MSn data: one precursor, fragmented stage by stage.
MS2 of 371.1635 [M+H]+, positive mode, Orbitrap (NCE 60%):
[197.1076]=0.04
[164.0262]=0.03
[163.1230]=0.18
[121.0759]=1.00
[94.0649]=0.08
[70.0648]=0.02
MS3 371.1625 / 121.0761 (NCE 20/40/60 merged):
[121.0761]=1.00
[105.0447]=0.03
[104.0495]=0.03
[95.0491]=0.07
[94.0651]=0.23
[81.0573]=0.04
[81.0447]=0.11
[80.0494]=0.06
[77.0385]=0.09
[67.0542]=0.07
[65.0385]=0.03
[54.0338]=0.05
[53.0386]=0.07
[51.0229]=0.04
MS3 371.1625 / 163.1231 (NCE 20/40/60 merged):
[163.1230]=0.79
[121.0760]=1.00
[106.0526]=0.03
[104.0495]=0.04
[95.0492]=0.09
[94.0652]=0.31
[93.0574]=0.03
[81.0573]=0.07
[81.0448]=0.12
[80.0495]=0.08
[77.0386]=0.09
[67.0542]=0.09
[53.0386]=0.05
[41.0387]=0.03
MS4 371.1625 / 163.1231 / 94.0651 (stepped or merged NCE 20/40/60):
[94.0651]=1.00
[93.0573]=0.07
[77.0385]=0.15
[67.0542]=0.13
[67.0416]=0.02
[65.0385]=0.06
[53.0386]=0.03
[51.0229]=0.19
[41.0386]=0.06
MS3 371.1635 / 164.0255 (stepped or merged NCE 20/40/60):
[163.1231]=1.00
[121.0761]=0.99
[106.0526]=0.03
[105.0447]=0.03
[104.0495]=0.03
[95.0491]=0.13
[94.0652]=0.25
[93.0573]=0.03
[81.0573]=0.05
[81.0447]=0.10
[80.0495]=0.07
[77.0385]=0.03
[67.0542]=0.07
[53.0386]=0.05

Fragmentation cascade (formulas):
C20H24ClN4O+, minus C13H15ClN2O gives C7H9N2+
C20H24ClN4O+, minus C10H9ClN2O gives C10H15N2+, minus C4H7N gives C6H8N+
C20H24ClN4O+, minus C11H17N3O gives C9H7ClN+
Question: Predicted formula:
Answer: C20H23ClN4O
Question: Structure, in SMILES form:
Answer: CC(C)n1cc2c(n1)C(NC(=O)Cc1c[nH]c3cccc(Cl)c13)CCC2
